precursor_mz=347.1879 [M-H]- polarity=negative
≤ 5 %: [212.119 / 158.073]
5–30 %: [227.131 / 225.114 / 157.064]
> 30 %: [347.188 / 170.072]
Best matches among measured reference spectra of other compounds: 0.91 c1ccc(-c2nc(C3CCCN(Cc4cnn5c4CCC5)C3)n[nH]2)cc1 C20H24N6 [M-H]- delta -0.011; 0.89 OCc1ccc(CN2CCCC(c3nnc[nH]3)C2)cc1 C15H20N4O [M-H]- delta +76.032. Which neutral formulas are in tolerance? C21H24N4O (+0.5 ppm), C16H24F4N4 (+4.2 ppm), C20H29ClN2O (-4.8 ppm), C10H24N10O4 (-8.7 ppm); 35 CHNOPSFCl formulas within 10 ppm. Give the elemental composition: C21H24N4O. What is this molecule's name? (4-{[3-(5-phenyl-1H-1,2,4-triazol-3-yl)piperidin-1-yl]methyl}phenyl)methanol. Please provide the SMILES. OCc1ccc(CN2CCCC(c3n[nH]c(-c4ccccc4)n3)C2)cc1. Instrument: Bruker timsTOF Pro 2. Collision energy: 40 eV. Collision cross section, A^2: 193.0.
